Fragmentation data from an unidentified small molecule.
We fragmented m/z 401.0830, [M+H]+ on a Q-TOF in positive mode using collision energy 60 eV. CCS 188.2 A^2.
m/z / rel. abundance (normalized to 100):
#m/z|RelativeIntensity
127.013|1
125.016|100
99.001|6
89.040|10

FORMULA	C21H18Cl2N2O2
SMILES	C(c1ccc(Cl)cc1)N(C)C(=O)c1ccc(=O)n(Cc2ccccc2Cl)c1
NAME	1-[(2-chlorophenyl)methyl]-N-[(4-chlorophenyl)methyl]-N-methyl-6-oxo-1,6-dihydropyridine-3-carboxamide
